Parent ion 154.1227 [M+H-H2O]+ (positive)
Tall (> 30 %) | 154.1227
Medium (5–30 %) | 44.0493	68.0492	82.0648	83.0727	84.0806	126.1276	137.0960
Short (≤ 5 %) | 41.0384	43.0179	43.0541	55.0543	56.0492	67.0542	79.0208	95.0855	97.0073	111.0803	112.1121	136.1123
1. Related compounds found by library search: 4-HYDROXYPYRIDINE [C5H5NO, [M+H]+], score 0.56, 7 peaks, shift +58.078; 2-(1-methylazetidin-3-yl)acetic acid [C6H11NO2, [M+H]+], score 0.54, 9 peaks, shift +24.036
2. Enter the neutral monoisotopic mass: 171.1259
3. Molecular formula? C9H17NO2
4. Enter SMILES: C1CCC(C(C)(C)C(=O)O)CN1
5. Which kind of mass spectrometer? Orbitrap ID-X, MSn scans merged into one pseudo-MS2
6. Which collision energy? merged NCE 20/30/40/60
